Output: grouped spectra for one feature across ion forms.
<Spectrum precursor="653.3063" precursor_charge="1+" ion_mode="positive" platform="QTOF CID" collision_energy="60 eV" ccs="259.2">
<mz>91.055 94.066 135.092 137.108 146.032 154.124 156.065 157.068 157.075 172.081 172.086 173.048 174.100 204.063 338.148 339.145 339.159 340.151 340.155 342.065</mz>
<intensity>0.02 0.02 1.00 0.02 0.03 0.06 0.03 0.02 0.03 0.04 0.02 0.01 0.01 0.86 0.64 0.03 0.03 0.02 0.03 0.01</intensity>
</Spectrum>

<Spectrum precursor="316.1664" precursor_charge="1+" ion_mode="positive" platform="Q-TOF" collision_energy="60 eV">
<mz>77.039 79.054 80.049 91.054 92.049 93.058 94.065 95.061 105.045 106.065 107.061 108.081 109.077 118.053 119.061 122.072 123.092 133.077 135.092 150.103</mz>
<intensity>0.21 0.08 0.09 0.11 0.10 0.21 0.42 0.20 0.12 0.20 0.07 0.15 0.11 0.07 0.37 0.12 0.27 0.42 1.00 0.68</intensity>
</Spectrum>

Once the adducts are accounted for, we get 315.1585 from 653.3063 as [2M+Na]+, 315.1591 from 316.1664 as [M+H]+.
Determine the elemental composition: C17H21N3O3. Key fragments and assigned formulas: from the [2M+Na]+ precursor, 338.148 C17H21N3NaO3+; 204.063 C9H11NNaO3+; 135.092 C8H11N2+. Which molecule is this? 2-(4-methoxyphenoxy)-N-(1-methyl-4,5,6,7-tetrahydro-1H-indazol-4-yl)acetamide. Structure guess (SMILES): COc1ccc(OCC(=O)NC2CCCc3c2cnn3C)cc1.
